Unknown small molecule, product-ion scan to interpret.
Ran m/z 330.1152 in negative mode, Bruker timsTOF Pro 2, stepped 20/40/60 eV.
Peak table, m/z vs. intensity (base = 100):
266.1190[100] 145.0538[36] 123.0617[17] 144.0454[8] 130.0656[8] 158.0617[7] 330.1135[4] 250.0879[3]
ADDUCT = [M-H]-
FORMULA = C18H18FNO4
SMILES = COc1cc(CNC(=O)C(C)c2ccccc2F)ccc1C(=O)O
NAME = 4-{[2-(2-fluorophenyl)propanamido]methyl}-2-methoxybenzoic acid
